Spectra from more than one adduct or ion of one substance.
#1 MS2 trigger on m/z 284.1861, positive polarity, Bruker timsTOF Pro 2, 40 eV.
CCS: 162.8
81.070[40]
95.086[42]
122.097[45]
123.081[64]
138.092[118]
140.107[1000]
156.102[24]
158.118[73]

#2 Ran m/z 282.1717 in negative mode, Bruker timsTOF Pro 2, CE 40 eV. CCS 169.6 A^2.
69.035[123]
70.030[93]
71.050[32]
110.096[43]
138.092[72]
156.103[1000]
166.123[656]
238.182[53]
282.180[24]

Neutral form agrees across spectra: 283.1788 from 284.1861 as [M+H]+; 283.1790 from 282.1717 as [M-H]-.
{"formula": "C15H25NO4", "fragments": "from the [M-H]- precursor, 166.123 C10H16NO-, 156.103 C8H14NO2-, 138.092 C8H12NO-, 70.030 C3H4NO-, 69.035 C4H5O-", "smiles": "CC(OCC1CC1)C(=O)N1CCCCC1CCC(=O)O"}
